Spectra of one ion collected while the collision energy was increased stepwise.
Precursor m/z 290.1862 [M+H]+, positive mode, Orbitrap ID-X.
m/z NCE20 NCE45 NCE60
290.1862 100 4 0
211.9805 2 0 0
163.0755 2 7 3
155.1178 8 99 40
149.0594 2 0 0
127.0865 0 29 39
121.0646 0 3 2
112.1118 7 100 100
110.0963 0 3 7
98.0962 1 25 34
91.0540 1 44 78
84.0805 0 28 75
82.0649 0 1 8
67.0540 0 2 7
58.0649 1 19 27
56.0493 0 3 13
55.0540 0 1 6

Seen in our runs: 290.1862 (C16H24N3O2+) tops the low-energy scan, 112.1118 (C7H14N+) tops the high-energy scan.
Formula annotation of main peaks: 155.1178 C8H15N2O+, 127.0865 C6H11N2O+, 112.1118 C7H14N+, 98.0962 C6H12N+, 91.0540 C7H7+, 84.0805 C5H10N+, 58.0649 C3H8N+, 56.0493 C3H6N+
Which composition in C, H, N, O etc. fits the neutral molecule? C16H23N3O2
Annotated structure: CCN1CCCC1CNC(=O)C(=O)NCc1ccccc1
